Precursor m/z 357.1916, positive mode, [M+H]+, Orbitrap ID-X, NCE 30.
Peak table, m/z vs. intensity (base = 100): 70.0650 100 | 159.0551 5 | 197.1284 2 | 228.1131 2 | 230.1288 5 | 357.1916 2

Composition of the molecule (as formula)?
C19H24N4O3
Identity:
2-[3-(3-METHYLPHENYL)-1,2,4-OXADIAZOL-5-YL]-N-[(OXOLAN-2-YL)METHYL]PYRROLIDINE-1-CARBOXAMIDE
What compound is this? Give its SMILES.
Cc1cccc(-c2noc(C3CCCN3C(=O)NCC3CCCO3)n2)c1
